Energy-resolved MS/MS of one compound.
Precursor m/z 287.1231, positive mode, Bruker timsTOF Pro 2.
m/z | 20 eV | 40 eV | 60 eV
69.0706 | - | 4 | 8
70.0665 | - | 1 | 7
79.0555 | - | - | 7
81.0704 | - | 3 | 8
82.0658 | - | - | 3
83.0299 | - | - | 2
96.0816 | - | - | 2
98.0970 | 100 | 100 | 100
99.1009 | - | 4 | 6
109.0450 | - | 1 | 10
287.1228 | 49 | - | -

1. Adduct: [M+H]+
2. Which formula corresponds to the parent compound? C13H19FN2O2S
3. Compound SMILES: C1(NS(=O)(=O)c2c(C)cccc2F)CCCNCC1
